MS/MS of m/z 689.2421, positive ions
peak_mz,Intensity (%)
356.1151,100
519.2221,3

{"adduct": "[2M+Na]+", "formula": "C15H19N5O2S", "fragments": "356.1151 C15H19N5NaO2S+", "instrument": "Bruker timsTOF Pro 2", "collision_energy": "40 eV", "ccs": "237.9"}
